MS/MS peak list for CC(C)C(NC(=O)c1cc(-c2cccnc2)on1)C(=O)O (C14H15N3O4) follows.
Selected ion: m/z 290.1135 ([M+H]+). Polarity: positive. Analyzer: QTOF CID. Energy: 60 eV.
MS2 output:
small peaks (0-5%): 68.0130 / 120.0453 / 130.0294
mid-size peaks (5-30%): 103.0294 / 104.0502 / 105.0448 / 106.0290 / 118.0534 / 119.0607
big peaks (30-100%): 78.0341 / 79.0419 / 80.0497 / 92.0498 / 102.0343 / 129.0454 / 147.0559
CCS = 181.1
